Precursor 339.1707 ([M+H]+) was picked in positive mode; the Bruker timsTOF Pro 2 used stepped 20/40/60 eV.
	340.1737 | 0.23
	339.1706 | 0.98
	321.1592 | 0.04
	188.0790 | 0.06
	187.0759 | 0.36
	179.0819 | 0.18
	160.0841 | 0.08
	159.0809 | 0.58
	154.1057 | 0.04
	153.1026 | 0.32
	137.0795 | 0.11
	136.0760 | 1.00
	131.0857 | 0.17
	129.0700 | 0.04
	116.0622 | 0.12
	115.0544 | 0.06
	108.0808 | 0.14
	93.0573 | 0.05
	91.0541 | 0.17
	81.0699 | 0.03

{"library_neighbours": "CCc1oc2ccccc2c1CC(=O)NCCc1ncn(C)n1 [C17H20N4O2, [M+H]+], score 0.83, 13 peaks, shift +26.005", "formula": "C20H22N2O3", "fragments": "187.0759 C12H11O2+, 159.0809 C11H11O+, 136.0760 C8H10NO+", "smiles": "Cc1cc2occ(CC(=O)NCc3[nH]cc(C)c(=O)c3C)c2cc1C"}
